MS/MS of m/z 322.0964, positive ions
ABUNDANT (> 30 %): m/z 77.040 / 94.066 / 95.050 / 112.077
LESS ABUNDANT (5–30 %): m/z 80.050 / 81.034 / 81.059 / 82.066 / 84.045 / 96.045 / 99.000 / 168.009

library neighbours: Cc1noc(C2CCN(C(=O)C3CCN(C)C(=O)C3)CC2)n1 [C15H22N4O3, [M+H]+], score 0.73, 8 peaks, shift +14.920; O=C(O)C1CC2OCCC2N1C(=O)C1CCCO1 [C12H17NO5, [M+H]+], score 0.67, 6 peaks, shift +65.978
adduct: [M+H]+
neutral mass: 321.0880
formula: C15H16ClN3O3
fragments: 168.009 C10H2NO2+; 112.077 C6H10NO+; 96.045 C5H6NO+; 95.050 C6H7O+; 94.066 C6H8N+; 84.045 C4H6NO+; 82.066 C5H8N+; 77.040 C6H5+
diagnostic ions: 77.040 = phenyl
smiles: COc1c(Cl)cccc1-c1noc(CCC2CCC(=O)N2)n1
instrument: Bruker timsTOF Pro 2
collision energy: 60 eV
